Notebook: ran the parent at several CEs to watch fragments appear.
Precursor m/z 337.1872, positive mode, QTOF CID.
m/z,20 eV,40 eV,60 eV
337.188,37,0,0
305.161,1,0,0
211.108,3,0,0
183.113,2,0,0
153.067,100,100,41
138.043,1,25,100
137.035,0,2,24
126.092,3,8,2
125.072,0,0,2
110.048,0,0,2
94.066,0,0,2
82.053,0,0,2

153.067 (C7H9N2O2+) is most intense at low collision energy but is overtaken by 138.043 (C6H6N2O2+) at high collision energy.
Ion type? [M+H]+. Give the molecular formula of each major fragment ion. 153.067 C7H9N2O2+, 138.043 C6H6N2O2+, 137.035 C6H5N2O2+. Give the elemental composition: C16H24N4O4. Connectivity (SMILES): CNC(=O)C12CCOCC1CN(C(=O)c1c(C)nn(C)c1OC)C2.
